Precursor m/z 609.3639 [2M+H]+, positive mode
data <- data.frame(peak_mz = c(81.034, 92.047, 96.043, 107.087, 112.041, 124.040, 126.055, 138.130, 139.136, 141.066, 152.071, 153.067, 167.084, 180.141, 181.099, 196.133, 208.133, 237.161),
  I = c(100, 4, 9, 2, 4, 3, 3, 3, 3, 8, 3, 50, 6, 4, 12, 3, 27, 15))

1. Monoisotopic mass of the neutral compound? 304.1787
2. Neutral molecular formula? C17H24N2O3
3. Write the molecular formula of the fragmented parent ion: C34H49N4O6+
4. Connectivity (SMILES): CC1(C)CN(C(=O)C2CC(=O)N(Cc3ccco3)C2)C1(C)C
5. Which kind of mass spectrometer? Bruker timsTOF Pro 2
6. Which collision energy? 60 eV
7. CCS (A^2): 249.3
